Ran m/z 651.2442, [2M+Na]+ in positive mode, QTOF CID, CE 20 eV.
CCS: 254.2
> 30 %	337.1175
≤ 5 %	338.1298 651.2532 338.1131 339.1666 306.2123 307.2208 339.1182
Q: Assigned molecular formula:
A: C17H18N2O4
